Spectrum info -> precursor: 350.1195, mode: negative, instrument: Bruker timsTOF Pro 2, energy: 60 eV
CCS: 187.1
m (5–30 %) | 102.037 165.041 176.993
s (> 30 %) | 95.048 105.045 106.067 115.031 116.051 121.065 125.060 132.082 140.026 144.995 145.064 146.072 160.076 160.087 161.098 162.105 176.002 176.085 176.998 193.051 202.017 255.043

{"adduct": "[M-H]-", "formula": "C16H19ClFN5O", "fragments": "160.087 C9H10N3-, 146.072 C8H8N3-, 106.067 C7H8N-, 105.045 C6H5N2-", "groups": "methoxy; pyridine; pyrrolidine; aryl fluoride; aryl chloride", "smiles": "c1(N2CC(c3nc(COC)n[nH]3)C(C3CC3)C2)ncc(Cl)cc1F"}
